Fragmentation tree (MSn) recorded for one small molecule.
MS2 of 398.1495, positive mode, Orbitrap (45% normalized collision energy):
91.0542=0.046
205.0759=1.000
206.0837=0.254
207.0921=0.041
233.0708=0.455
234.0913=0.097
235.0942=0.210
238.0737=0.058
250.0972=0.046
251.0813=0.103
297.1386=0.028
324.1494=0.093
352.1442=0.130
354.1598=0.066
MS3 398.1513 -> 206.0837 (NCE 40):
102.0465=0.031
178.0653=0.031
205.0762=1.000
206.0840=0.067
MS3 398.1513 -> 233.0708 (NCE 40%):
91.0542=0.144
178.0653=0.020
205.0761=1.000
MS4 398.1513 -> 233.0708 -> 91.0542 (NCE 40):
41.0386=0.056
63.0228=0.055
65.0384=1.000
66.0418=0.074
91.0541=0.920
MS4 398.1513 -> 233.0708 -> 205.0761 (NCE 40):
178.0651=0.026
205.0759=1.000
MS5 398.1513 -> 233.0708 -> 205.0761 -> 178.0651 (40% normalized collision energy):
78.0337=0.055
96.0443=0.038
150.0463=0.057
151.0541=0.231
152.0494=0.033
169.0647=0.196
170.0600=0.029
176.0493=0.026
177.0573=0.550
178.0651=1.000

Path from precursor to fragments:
C24H20N3O3+ -(C10H10NO3)-> C14H10N2+
C24H20N3O3+ -(C9H11NO2)-> C15H9N2O+ -(C8H2N2O)-> C7H7+
C24H20N3O3+ -(C9H11NO2)-> C15H9N2O+ -(CO)-> C14H9N2+ -(CHN)-> C13H8N+
ADDUCT	[M+H]+
FORMULA	C24H19N3O3
SMILES	O=C(NC(Cc1ccccc1)C(=O)O)c1cc(-c2ccccn2)nc2ccccc12
